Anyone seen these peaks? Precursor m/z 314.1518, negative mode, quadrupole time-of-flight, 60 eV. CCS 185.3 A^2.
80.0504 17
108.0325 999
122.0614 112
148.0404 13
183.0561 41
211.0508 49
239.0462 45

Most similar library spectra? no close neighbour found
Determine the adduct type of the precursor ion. [M-H]-
Provide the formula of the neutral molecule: C17H21N3O3
Major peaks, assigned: 239.0462 C13H7N2O3-, 211.0508 C12H7N2O2-, 122.0614 C7H8NO-, 108.0325 C5H4N2O-
How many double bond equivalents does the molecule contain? 9
Which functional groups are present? amide; pyridine
Compound: 4,6-dimethyl-N-[6-(2-methylpropoxy)pyridin-3-yl]-2-oxo-1,2-dihydropyridine-3-carboxamide
Connectivity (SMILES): Cc1cc(C)c(C(=O)Nc2ccc(OCC(C)C)nc2)c(=O)[nH]1
